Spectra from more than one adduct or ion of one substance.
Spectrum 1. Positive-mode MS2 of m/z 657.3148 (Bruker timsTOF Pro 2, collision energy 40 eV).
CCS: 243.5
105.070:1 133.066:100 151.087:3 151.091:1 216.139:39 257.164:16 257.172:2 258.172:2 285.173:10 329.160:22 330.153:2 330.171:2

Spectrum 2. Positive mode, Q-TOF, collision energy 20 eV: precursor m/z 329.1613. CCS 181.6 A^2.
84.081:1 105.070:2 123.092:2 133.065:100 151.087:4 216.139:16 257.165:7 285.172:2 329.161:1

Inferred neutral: 328.1538 from 657.3148 as [2M+H]+, 328.1540 from 329.1613 as [M+H]+
Question: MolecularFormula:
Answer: C17H20N4O3
Question: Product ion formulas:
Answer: from the [2M+H]+ precursor, 329.160 C17H21N4O3+, 285.173 C16H21N4O+, 216.139 C14H18NO+, 133.066 C9H9O+
Question: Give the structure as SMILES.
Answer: Cc1ccc(C(=O)N2CCCC(n3cc(C(=O)O)nn3)C2)cc1C
